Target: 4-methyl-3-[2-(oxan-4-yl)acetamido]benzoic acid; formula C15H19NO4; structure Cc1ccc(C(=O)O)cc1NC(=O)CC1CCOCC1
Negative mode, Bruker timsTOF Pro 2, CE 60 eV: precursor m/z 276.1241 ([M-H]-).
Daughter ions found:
moderate [5 to 30%] at m/z 142.0848 [C7H12NO2-] 124.0788.
intense [over 30%] at m/z 112.0762 [C6H10NO-] 106.0657 [C7H8N-].
Ion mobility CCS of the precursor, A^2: 170.7
